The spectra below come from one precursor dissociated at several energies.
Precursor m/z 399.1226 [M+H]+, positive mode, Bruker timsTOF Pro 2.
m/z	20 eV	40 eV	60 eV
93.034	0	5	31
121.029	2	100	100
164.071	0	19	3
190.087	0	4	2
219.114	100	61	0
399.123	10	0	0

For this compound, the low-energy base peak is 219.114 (C12H15N2O2+) and the high-energy base peak is 121.029 (C7H5O2+).
1. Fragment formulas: 219.114 C12H15N2O2+, 164.071 C9H10NO2+, 121.029 C7H5O2+, 93.034 C6H5O+
2. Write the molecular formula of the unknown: C20H19ClN4O3
3. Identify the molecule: 3-(4-{[5-(2-chlorophenyl)-1,3,4-oxadiazol-2-yl]methyl}piperazine-1-carbonyl)phenol
4. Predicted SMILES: O=C(c1cccc(O)c1)N1CCN(Cc2nnc(-c3ccccc3Cl)o2)CC1
